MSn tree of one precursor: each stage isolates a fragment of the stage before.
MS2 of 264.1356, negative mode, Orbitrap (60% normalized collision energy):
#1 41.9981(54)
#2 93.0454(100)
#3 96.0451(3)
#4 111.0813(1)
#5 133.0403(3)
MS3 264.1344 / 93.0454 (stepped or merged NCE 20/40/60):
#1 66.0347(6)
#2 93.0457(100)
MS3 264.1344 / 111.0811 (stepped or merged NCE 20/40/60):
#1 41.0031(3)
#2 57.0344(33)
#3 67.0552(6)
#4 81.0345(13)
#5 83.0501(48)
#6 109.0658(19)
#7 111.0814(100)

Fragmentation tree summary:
C13H18N3O3-, minus C8H13NO3 gives C5H5N2-
C13H18N3O3-, minus C6H7N3O2 gives C7H11O-
Note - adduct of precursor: [M-H]-
Candidate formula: C13H19N3O3
Elucidated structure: c1(NC(=O)CCCCCCC(=O)NO)cccnc1
Library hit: pyroxamide
